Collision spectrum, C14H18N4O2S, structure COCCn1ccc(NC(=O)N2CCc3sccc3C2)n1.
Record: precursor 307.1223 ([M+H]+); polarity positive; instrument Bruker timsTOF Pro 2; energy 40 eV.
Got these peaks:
m/z (Th)	77.0389	79.0549	81.0454	97.0110	110.0354	111.0267	123.0268	136.0510	140.0536	148.0223	166.0328	168.0773
Intensity	5	11	3	6	4	65	100	71	15	6	5	63
assignment	-	-	C4H5N2+	C5H5S+	C4H4N3O+	C6H7S+	C7H7S+	C6H6N3O+	C7H10NS+	C8H6NS+	C8H8NOS+	C7H10N3O2+
Ion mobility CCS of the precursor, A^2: 174.5
